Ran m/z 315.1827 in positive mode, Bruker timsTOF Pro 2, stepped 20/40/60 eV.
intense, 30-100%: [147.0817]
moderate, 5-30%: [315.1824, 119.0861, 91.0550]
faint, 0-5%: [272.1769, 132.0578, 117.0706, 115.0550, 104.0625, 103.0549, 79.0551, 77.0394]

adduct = [M+H]+
formula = C17H22N4O2
precursor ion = C17H23N4O2+
diagnostic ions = 91.0550 = benzyl/tropylium
groups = amide; benzene ring; piperidine
smiles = CC(C)c1ccc(C(=O)N2CCC(c3nnc(N)o3)CC2)cc1
name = 5-{1-[4-(propan-2-yl)benzoyl]piperidin-4-yl}-1,3,4-oxadiazol-2-amine
